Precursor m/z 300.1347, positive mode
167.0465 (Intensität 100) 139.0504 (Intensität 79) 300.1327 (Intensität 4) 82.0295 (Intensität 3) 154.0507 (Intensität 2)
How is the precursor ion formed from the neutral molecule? [M+H]+. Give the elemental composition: C16H17N3O3. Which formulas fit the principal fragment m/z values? 167.0465 C7H7N2O3+, 139.0504 C6H7N2O2+, 82.0295 C4H4NO+. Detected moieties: amide; benzene ring; pyrimidine. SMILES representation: CC1Cc2ccccc2N1C(=O)Cn1ccc(=O)n(C)c1=O. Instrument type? Bruker timsTOF Pro 2. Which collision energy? 20 eV. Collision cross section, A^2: 170.4.
